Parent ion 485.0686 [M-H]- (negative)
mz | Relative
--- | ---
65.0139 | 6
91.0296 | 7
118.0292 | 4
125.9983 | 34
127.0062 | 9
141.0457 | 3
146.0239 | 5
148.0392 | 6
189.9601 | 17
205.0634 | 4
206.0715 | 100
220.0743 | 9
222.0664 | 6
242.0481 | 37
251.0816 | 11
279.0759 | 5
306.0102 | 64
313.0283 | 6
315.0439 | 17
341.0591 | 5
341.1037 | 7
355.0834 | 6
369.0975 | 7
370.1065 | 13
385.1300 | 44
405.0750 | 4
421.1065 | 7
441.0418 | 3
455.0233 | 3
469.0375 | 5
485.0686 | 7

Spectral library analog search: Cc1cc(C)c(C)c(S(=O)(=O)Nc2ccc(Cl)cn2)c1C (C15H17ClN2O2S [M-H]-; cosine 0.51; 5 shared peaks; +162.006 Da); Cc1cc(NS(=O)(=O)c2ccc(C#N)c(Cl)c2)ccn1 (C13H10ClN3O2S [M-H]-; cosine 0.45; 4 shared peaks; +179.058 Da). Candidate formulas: C22H19ClN4O5S (-1.2 ppm), C22H25Cl2FN2OS2 (-2.2 ppm), C12H14ClF3N10O6 (+4.2 ppm); 257 CHNOPSFCl formulas within 5 ppm. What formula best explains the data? C22H19ClN4O5S. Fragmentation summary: 469.0375 C21H14ClN4O5S-, 455.0233 C20H12ClN4O5S-, 441.0418 C20H14ClN4O4S-, 141.0457 C9H5N2-, 127.0062 C5H4ClN2-, 91.0296 C5H3N2-. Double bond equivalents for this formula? 15. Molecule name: N-(5-CHLOROPYRIDIN-2-YL)-5-[5-(3,4-DIMETHOXYPHENYL)-1,3,4-OXADIAZOL-2-YL]-2-METHYLBENZENE-1-SULFONAMIDE. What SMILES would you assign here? COc1ccc(-c2nnc(-c3ccc(C)c(S(=O)(=O)Nc4ccc(Cl)cn4)c3)o2)cc1OC. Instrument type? Orbitrap ID-X. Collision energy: NCE 45%.
